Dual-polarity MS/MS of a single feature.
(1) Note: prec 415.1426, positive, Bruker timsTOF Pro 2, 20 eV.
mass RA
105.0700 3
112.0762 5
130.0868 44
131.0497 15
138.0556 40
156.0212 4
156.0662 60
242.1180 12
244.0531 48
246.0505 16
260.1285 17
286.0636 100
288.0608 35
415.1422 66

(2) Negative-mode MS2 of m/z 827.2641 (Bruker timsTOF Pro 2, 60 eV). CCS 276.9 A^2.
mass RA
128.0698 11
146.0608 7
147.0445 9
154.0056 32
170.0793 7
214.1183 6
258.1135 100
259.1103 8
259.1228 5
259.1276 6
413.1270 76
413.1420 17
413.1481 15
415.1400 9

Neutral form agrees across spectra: 414.1353 from 415.1426 as [M+H]+; 414.1357 from 827.2641 as [2M-H]-.
State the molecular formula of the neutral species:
C22H23ClN2O4
Which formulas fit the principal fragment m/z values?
from the [M+H]+ precursor, 286.0636 C16H13ClNO2+, 244.0531 C14H11ClNO+, 156.0662 C7H10NO3+, 138.0556 C7H8NO2+, 130.0868 C6H12NO2+
Canonical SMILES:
O=C(CC(NC(=O)c1ccccc1Cl)c1ccccc1)NC1CCC(C(=O)O)C1
Which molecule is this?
rac-(1R,3S)-3-{3-[(2-chlorophenyl)formamido]-3-phenylpropanamido}cyclopentane-1-carboxylic acid
